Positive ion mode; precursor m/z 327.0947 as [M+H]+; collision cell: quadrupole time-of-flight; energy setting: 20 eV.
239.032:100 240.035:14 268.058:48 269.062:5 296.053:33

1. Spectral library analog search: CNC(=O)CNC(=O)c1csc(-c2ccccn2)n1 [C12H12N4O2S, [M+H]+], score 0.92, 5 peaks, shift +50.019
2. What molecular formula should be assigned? C15H13F3N2O3
3. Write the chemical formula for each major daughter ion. 296.053 C14H9F3NO3+, 268.058 C13H9F3NO2+, 239.032 C12H6F3O2+
4. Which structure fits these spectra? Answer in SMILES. CNC(=O)CNC(=O)c1ccc(-c2cccc(C(F)(F)F)c2)o1
